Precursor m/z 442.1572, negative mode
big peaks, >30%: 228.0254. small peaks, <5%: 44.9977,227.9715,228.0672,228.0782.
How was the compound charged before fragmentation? [M+HCOO]-
What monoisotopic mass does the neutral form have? 397.1589
Neutral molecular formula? C17H21F6N3O
Formula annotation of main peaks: 228.0254 C8H4F6N-
Which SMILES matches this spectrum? CN(C)C1CCCCC1NC(=O)Nc1cc(C(F)(F)F)cc(C(F)(F)F)c1
MS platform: Orbitrap ID-X
Which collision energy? NCE 60%
